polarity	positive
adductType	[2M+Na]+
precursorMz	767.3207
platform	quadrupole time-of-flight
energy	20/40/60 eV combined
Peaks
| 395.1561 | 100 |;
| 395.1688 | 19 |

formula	C18H23F3N2O3
